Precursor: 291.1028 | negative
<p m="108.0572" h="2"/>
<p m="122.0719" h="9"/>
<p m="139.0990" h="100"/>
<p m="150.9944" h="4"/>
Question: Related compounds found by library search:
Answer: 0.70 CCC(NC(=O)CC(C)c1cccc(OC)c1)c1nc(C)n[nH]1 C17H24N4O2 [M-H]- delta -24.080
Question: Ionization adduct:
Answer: [M-H]-
Question: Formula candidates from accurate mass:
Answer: C14H17ClN4O (+3.4 ppm), C7H11F3N10 (-6.7 ppm), C13H21ClO5 (+8.0 ppm), C17H15F3O (+8.8 ppm); 37 CHNOPSFCl formulas within 10 ppm
Question: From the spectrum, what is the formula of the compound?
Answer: C14H17ClN4O
Question: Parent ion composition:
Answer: C14H16ClN4O-
Question: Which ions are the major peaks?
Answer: 150.9944 C8H4ClO-; 139.0990 C6H11N4-; 122.0719 C6H8N3-
Question: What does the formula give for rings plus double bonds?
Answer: 8
Question: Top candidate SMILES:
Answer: CCC(NC(=O)Cc1cccc(Cl)c1)c1nc(C)n[nH]1
Question: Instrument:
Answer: Bruker timsTOF Pro 2
Question: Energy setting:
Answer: 40 eV
Question: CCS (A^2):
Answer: 175.3
